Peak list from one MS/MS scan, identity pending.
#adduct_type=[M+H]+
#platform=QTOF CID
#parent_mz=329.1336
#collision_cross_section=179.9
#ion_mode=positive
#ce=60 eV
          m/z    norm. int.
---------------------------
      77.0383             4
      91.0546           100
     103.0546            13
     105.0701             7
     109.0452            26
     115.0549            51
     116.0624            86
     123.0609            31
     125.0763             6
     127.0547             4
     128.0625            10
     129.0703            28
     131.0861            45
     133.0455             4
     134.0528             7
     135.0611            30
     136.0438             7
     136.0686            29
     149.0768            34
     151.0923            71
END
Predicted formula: C15H21FN2O3S
Inferred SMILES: Cc1cc(C(C)NC(=O)N2CCS(=O)(=O)CC2)cc(C)c1F
